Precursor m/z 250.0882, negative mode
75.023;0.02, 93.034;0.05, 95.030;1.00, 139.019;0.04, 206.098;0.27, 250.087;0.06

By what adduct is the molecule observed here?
[M-H]-
Give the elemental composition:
C13H14FNO3
NEUTRAL_LOSSES:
CO2 (carbon dioxide) to 206.098
What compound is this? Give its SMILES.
O=C(O)C1CCCN(C(=O)c2ccccc2F)C1
Instrument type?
Orbitrap ID-X
Which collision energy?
NCE 30
